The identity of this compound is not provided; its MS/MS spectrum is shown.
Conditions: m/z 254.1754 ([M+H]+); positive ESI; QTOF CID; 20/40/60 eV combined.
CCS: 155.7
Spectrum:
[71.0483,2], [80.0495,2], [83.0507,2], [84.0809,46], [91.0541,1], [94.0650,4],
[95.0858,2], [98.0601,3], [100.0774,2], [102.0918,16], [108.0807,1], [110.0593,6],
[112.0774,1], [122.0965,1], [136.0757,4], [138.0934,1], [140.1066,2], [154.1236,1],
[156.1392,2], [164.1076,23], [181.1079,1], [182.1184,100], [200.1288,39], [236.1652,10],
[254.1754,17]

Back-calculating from [M+H]+, 254.1754 - 1.0073 yields a neutral mass of 253.1681 Da.
Even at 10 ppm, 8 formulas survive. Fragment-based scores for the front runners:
C14H23NO3 +1.3 ppm, 94%
C7H23N7OS -1.4 ppm, 79%
C12H25F2NS +2.2 ppm, 31%
C8H24N5O2P +5.4 ppm, 89%
C7H20FN7O2 +7.4 ppm, 72%
Second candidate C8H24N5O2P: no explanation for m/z 156.1392. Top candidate C14H23NO3: C9H18NO+.
C14H23NO3 (+1.3 ppm, RDBE 4) gives the best fit to the product ions.
Interpretation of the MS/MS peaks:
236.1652 C14H22NO2+, loss of water (H2O)
200.1288 C10H18NO3+, loss of C4H6
182.1184 C10H16NO2+, loss of C4H8O
164.1076 C10H14NO+, loss of C4H10O2
136.0757 C8H10NO+, loss of C6H14O2
110.0593 C6H8NO+, loss of C8H16O2
102.0918 C5H12NO+, loss of C9H12O2
94.0650 C6H8N+, loss of C8H16O3
84.0809 C5H10N+, loss of C9H14O3; tetrahydropyridinium (piperidine type)
Interpreted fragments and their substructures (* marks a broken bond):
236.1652 *C1(C(=O)N2CCCC(OCC3CC3)C2)CCC1
200.1288 *OC1CCCN(C(=O)C2(O)CCC2)C1
164.1076 *C1CCCN(C(=O)C2(*)CCC2)C1
110.0593 *C(=O)N1CCCC(*)C1
The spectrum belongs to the C14H23NO3 compound O=C(N1CCCC(OCC2CC2)C1)C1(O)CCC1.
